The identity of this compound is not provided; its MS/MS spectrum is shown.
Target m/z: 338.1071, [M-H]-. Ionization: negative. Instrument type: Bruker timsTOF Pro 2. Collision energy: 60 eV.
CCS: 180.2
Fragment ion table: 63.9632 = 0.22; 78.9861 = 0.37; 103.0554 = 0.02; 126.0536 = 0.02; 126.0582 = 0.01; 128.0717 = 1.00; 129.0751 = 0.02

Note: [M-H]- assumed; M = 338.1071 + 1.0073 = 339.1144 Da.
Filtering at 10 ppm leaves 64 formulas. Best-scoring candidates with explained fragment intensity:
C16H21NO5S +1.0 ppm, 99%
C9H21N7O3S2 -1.0 ppm, 100%
C14H23F2NO2S2 +1.6 ppm, 100%
C13H22FNO6S -2.4 ppm, 100%
C11H22ClN5O3S +3.5 ppm, 100%
C16H21NO5S and C9H21N7O3S2 explain the fragments about equally well. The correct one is C16H21NO5S (+1.0 ppm, RDBE 7).
Subformula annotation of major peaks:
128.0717 C6H10NO2-, loss of C10H10O3S
78.9861 CH3O2S-, loss of C15H17NO3
63.9632 O2S-, loss of C16H20NO3
The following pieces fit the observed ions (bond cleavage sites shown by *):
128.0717 *N1CCC(C(=O)O)CC1
78.9861 *S(C)(=O)=O
We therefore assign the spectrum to CS(=O)(=O)C(Cc1ccccc1)C(=O)N1CCC(C(=O)O)CC1, a compound of formula C16H21NO5S.
